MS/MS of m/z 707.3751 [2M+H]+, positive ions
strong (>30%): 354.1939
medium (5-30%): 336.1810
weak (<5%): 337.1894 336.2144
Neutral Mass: 353.1852
Formula: C19H23N5O2
Fragments: 354.1939 C19H24N5O2+; 336.1810 C19H22N5O+
Rdbe: 11
Smiles: O=c1[nH]c(NCC(O)C2CCCCC2)nc2c1cnn2-c1ccccc1
Name: 6-[(2-cyclohexyl-2-hydroxyethyl)amino]-1-phenyl-1H,4H,5H-pyrazolo[3,4-d]pyrimidin-4-one
Instrument: Bruker timsTOF Pro 2
Collision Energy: 40 eV
Ccs: 282.7
